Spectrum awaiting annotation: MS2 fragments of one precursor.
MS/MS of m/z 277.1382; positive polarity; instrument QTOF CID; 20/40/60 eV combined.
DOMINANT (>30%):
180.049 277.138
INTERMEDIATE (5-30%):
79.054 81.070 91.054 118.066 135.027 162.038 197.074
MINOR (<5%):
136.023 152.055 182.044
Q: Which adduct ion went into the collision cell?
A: [M+H-H2O]+
Q: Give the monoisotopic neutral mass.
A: 294.1402
Q: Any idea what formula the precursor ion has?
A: C15H21N2OS+
Q: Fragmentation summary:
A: 180.049 C9H10NOS+; 162.038 C9H8NS+; 135.027 C8H7S+; 81.070 C6H9+; 79.054 C6H7+
Q: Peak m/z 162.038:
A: C9H8NS+
Q: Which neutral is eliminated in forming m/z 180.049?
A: C6H11N
Q: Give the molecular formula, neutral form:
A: C15H22N2O2S
Q: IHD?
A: 6
Q: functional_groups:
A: amide, alcohol, thiazole
Q: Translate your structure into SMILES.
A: O=C(NCC(O)C1CCC1)c1scnc1C1CCCC1
